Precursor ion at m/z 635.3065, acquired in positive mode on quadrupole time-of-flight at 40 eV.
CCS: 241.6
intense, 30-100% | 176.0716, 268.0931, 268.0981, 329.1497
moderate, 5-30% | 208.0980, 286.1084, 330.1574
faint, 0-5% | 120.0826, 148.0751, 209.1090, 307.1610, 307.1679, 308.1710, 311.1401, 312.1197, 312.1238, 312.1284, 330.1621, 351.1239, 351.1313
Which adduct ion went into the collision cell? [2M+Na]+. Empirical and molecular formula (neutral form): C16H22N2O4. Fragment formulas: 208.0980 C11H14NO3+; 176.0716 C10H10NO2+. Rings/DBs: 7. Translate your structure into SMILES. CCCCC(NC(=O)c1cc(NC(C)=O)ccc1C)C(=O)O.
